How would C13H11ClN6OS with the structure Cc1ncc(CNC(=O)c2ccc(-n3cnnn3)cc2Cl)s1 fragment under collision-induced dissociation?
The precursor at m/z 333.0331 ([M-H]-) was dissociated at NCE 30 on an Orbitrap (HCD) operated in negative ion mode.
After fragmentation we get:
s [over 30%]: 111.9858,151.0063 | m [5 to 30%]: 98.0065 [C4H4NS-],115.0298
